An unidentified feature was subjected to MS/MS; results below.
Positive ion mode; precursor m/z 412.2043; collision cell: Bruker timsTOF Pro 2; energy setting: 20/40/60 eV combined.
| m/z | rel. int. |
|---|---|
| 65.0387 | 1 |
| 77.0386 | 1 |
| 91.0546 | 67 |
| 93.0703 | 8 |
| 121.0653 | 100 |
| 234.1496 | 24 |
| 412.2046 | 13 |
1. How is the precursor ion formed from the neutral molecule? [M+H]+
2. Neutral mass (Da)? 411.1958
3. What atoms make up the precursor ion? C23H27FN3O3+
4. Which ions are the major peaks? 121.0653 C8H9O+, 93.0703 C7H9+, 91.0546 C7H7+
5. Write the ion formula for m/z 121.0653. C8H9O+
6. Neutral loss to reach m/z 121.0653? C15H18FN3O2
7. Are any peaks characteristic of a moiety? 91.0546 = benzyl/tropylium
8. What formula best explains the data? C23H26FN3O3
9. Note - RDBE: 12
10. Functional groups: methoxy; tertiary amine; benzene ring; aryl fluoride
11. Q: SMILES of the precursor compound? COc1ccccc1CN(Cc1nc(-c2ccc(C)c(F)c2)no1)CC1CCCO1
12. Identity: {[3-(3-fluoro-4-methylphenyl)-1,2,4-oxadiazol-5-yl]methyl}[(2-methoxyphenyl)methyl][(oxolan-2-yl)methyl]amine
